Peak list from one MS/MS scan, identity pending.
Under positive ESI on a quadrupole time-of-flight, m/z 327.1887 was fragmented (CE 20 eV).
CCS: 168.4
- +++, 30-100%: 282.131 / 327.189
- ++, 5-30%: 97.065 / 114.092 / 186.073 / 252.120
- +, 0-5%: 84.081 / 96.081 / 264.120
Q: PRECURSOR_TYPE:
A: [M+H]+
Q: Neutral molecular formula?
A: C17H24F2N2O2
Q: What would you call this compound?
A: 3-(2,3-difluorophenyl)-N-{[4-(dimethylamino)oxan-4-yl]methyl}propanamide
Q: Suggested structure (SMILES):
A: CN(C)C1(CNC(=O)CCc2cccc(F)c2F)CCOCC1
